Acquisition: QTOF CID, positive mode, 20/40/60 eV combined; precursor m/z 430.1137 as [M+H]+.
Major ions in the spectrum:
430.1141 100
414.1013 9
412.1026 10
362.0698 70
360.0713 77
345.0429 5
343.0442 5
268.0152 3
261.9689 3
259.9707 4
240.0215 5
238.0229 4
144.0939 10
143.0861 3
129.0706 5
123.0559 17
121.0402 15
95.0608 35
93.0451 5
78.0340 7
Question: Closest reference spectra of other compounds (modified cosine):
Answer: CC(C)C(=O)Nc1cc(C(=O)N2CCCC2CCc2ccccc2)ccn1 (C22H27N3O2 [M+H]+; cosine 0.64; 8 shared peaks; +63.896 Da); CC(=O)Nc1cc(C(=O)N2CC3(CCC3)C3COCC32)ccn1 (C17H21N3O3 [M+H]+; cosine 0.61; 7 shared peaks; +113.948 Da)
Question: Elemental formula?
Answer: C21H24BrN3O2
Question: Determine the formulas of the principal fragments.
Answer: 412.1026 C21H23BrN3O+; 360.0713 C17H19BrN3O+; 144.0939 C11H12+; 129.0706 C10H9+; 123.0559 C6H7N2O+; 121.0402 C6H5N2O+; 95.0608 C5H7N2+; 78.0340 C5H4N+
Question: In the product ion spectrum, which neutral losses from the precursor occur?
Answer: H2O (water) to 412.1026
Question: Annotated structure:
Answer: N1(C(=O)c2ccnc(NC(=O)C(C)C)c2)CCC(c2ccccc2Br)CC1
